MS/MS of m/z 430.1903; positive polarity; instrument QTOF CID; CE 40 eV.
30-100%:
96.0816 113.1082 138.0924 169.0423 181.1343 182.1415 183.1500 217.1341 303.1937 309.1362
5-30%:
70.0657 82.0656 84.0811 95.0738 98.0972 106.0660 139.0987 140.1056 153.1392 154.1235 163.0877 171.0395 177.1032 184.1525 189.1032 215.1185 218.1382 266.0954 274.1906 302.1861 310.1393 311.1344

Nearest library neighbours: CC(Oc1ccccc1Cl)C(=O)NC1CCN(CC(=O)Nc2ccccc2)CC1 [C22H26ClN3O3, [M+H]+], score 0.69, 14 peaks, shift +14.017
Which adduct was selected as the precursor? [M+H]+
Which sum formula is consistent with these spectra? C23H28ClN3O3
What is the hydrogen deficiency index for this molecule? 11
Canonical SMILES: CC(C)(Oc1ccc(Cl)cc1)C(=O)NC1CCN(CC(=O)Nc2ccccc2)CC1
